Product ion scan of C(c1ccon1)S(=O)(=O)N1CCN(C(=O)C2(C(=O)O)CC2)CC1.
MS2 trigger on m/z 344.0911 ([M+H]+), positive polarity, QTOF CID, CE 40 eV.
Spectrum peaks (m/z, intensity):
82.0292 0.11
83.0612 0.15
84.0687 0.37
85.0764 0.26
86.0840 0.11
87.0920 0.47
95.0132 0.48
97.0290 0.11
113.0238 0.60
125.0715 0.18
152.0950 0.16
162.0789 0.10
163.0865 0.16
180.0899 1.00
232.0756 0.11
258.0551 0.40
